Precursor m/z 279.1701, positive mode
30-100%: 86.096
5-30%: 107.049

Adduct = [M+H]+
Candidate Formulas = C13H24F2N2S (0.0 ppm), C15H22N2O3 (-0.8 ppm), C9H23N6O2P (+2.9 ppm); 7 CHNOPSFCl formulas within 5 ppm
Formula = C15H22N2O3
Precursor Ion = C15H23N2O3+
Fragments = 86.096 C5H12N+
Smiles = CCC(N)(CC)C(=O)NC(CC(=O)O)c1ccccc1
Instrument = Orbitrap ID-X
Collision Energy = NCE 30%
